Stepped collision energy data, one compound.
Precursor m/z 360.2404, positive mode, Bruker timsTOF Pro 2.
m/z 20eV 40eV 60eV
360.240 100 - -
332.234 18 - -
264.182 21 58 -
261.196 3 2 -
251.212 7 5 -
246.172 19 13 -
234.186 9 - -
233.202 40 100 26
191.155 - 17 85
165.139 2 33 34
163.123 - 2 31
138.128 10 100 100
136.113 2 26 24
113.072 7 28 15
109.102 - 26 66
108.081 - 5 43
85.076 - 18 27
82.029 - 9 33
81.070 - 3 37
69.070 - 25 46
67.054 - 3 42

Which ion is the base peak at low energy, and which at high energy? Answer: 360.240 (C19H30N5O2+) and 138.128 (C9H16N+), respectively.
- Note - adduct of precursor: [M+H]+
- Which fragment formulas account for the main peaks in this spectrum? 264.182 C13H22N5O+, 246.172 C13H20N5+, 233.202 C15H25N2+, 191.155 C12H19N2+, 165.139 C10H17N2+, 163.123 C10H15N2+, 138.128 C9H16N+, 136.113 C9H14N+
- Empirical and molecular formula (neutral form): C19H29N5O2
- Which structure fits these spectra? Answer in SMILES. CC1CC(C(=O)N2CCC3(CCC3)C(CNC(=O)c3cn(C)nn3)C2)C1
- Compound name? 1-methyl-N-{[7-(3-methylcyclobutanecarbonyl)-7-azaspiro[3.5]nonan-5-yl]methyl}-1H-1,2,3-triazole-4-carboxamide
